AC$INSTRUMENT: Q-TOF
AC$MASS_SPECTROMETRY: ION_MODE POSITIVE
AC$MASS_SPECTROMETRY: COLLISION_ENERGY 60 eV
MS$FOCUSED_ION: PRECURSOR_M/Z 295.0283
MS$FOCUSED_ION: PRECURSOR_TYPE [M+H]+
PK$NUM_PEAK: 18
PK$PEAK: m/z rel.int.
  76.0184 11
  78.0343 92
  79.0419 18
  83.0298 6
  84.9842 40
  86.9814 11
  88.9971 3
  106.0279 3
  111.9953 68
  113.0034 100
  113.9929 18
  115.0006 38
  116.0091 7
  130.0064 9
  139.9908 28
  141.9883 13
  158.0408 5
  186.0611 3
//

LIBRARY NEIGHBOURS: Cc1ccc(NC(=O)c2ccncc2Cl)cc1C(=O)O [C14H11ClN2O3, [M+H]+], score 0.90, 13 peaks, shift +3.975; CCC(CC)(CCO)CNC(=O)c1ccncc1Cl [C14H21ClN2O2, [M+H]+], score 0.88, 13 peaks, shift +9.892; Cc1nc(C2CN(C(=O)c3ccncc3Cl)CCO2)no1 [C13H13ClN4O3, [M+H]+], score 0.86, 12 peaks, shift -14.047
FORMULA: C13H8ClFN2O3
RDBE: 10
SMILES: O=C(O)c1cc(NC(=O)c2ccncc2Cl)ccc1F
NAME: 5-(3-chloropyridine-4-amido)-2-fluorobenzoic acid
